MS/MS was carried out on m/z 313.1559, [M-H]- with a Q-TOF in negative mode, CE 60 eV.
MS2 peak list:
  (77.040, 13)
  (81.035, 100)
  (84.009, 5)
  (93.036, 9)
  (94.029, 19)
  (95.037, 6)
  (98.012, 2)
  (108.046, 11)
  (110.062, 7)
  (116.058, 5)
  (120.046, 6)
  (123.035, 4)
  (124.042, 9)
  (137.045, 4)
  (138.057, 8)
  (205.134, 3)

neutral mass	314.1630
precursor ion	C18H21N2O3-
fragments	138.057 C7H8NO2-, 124.042 C6H6NO2-, 110.062 C6H8NO-, 108.046 C6H6NO-, 94.029 C5H4NO-, 93.036 C6H5O-, 81.035 C5H5O-, 77.040 C6H5-
formula	C18H22N2O3
rdbe	9
groups	amide; benzene ring; furan
smiles	CCCC(NC(=O)CNC(=O)c1ccoc1C)c1ccccc1
name	2-[(2-methylfuran-3-yl)formamido]-N-(1-phenylbutyl)acetamide
